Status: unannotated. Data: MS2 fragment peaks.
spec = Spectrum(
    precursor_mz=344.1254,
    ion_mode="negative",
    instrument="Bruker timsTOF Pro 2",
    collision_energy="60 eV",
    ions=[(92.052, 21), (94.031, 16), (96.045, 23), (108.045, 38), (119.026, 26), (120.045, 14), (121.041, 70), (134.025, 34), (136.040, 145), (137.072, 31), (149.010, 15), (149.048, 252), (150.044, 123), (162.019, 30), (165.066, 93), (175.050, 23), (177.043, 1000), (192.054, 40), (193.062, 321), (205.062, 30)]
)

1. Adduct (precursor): [M-H]-
2. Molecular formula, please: C17H19N3O5
3. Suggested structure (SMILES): N(C(=O)c1cccnc1O)c1cc(OC)c(OC)cc1C(=O)N(C)C
